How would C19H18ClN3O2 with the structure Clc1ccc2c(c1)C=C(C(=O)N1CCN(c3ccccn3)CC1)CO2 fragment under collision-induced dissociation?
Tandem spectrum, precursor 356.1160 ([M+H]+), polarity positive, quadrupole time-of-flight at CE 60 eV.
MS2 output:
101.040 16
102.047 20
113.040 3
114.047 14
137.016 5
138.995 3
149.016 56
165.011 100
193.006 10
CCS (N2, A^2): 185.4
